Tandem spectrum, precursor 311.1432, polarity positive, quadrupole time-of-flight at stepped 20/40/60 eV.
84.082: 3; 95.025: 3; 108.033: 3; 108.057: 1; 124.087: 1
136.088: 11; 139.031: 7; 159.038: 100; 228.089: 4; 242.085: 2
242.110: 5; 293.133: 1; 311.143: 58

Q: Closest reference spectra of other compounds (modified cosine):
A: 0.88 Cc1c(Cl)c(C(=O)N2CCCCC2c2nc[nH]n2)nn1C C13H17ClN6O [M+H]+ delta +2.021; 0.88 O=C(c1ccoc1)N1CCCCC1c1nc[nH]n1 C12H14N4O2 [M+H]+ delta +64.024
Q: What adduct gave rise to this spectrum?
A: [M+H]+
Q: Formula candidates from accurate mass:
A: C13H16F2N6O (+1.8 ppm), C16H15FN6 (+5.5 ppm), C7H18F4N6O3 (-5.6 ppm), C17H20F2O3 (-6.9 ppm); 36 CHNOPSFCl formulas within 10 ppm
Q: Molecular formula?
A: C13H16F2N6O
Q: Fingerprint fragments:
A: 84.082 = tetrahydropyridinium (piperidine type)
Q: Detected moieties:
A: amide, piperidine, pyrazole
Q: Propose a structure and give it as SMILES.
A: O=C(c1ccn(CC(F)F)n1)N1CCCCC1c1nc[nH]n1
